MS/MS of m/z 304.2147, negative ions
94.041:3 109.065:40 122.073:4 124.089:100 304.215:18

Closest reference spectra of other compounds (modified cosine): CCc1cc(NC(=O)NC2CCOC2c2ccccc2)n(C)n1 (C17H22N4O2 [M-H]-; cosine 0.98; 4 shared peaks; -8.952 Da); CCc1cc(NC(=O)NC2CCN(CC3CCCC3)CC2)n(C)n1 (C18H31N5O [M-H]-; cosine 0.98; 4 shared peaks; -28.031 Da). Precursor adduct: [M-H]-. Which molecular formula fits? C16H27N5O. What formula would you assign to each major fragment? 124.089 C6H10N3-, 122.073 C6H8N3-. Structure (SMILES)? CCc1cc(NC(=O)NC2CCN(CC3CC3)CC2)n(C)n1. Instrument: Bruker timsTOF Pro 2. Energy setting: 20/40/60 eV combined. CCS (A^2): 191.5.
